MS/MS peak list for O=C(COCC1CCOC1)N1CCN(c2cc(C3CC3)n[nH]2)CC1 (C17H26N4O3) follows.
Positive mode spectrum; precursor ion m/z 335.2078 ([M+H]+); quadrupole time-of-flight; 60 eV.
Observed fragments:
150.104 100 C8H12N3+
175.099 46 C9H11N4+
190.122 37
193.145 28 C10H17N4+
136.088 28 C7H10N3+
134.072 28 C7H8N3+
162.104 17 C9H12N3+
146.072 14 C8H8N3+
124.088 14 C6H10N3+
122.071 13 C6H8N3+
189.115 10 C10H13N4+
120.056 10 C6H6N3+
107.061 9 C6H7N2+
109.065 9 C7H9O+
121.077 8 C7H9N2+
108.056 8 C5H6N3+
CCS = 175.8
